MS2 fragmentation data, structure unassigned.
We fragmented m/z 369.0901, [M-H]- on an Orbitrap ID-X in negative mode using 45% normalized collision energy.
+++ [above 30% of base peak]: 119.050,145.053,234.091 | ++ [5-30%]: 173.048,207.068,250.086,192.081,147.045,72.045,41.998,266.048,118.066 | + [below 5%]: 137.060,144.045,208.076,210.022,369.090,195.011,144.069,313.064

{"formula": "C19H18N2O4S", "groups": "amide; sulfonamide; benzene ring", "name": "Parecoxib", "smiles": "CCC(=O)NS(=O)(=O)c1ccc(-c2c(-c3ccccc3)noc2C)cc1"}
